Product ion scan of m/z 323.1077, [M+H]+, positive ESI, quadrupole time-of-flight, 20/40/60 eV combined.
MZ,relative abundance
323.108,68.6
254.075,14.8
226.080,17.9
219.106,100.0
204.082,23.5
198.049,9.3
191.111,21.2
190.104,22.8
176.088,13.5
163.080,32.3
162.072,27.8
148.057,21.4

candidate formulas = C7H18Cl2F2N8 (+1.5 ppm), C9H20F2N2O6S (-1.8 ppm), C15H16ClFN4O (+2.3 ppm), C23H14O2 (+3.2 ppm), C20H18O2S (-7.2 ppm); 67 CHNOPSFCl formulas within 10 ppm
formula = C15H16ClFN4O
smiles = Cc1c(F)cc(Cl)c2c1CCCN2C(=O)C(C)n1cncn1
